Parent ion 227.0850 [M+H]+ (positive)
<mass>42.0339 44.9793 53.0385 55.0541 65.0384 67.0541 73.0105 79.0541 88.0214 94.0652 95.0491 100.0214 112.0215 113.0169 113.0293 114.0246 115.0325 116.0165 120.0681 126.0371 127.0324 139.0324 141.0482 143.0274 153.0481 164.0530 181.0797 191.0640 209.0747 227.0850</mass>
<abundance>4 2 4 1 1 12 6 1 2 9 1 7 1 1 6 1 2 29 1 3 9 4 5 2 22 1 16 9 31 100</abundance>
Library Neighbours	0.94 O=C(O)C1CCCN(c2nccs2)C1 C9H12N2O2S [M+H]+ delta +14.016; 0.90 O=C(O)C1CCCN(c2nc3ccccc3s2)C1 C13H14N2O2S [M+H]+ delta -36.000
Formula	C10H14N2O2S
Fragments	209.0747 C10H13N2OS+, 191.0640 C10H11N2S+, 181.0797 C9H13N2S+, 153.0481 C7H9N2S+, 127.0324 C5H7N2S+, 100.0214 C4H6NS+, 94.0652 C6H8N+, 67.0541 C5H7+
Neutral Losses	H2O (water) to 209.0747, H4O2 (two waters) to 191.0640, CH2O2 (formic acid (or H2O + CO)) to 181.0797
Rdbe	5
Groups	carboxylic acid; piperidine; thiazole
Smiles	Cc1csc(N2CCCC(C(=O)O)C2)n1
Instrument	Orbitrap ID-X
Collision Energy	stepped or merged NCE 20/45/60
